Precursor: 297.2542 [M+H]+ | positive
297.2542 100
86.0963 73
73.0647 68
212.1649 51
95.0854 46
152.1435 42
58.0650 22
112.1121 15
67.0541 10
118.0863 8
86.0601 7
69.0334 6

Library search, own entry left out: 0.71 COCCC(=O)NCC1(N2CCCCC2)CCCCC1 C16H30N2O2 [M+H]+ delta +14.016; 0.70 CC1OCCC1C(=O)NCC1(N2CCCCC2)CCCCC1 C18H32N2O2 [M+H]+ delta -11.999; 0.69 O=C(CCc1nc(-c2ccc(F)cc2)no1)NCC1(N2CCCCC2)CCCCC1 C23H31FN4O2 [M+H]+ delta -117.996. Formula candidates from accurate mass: C17H32N2O2 (+1.8 ppm). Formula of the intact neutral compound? C17H32N2O2. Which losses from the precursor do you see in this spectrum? C5H11N (piperidine) to 212.1649. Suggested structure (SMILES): C1CCCCC1(CNC(=O)C(C)(C)OC)N1CCCCC1. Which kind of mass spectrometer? Orbitrap ID-X. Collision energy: merged NCE 20/30/45/60.
